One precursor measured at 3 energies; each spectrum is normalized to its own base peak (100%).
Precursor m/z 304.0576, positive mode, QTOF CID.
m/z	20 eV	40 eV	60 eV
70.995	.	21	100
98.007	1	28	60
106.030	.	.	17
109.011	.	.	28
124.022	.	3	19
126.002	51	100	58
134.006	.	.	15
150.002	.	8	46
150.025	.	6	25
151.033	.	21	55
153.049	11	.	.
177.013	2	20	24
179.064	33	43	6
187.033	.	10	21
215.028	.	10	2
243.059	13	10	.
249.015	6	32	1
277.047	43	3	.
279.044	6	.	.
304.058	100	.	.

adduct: [M+H]+
formula: C14H13N3OS2
smiles: CCN(C(=O)c1scnc1C)c1nc2ccccc2s1
